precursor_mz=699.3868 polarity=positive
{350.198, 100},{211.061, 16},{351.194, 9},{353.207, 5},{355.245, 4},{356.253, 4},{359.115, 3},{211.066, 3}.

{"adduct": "[2M+H]+", "formula": "C20H23N5O", "smiles": "N#Cc1cnn(-c2ccc(C(=O)N3CCCC3C3CCCC3)cc2)c1N", "instrument": "Bruker timsTOF Pro 2", "collision_energy": "40 eV", "ccs": "279.6"}
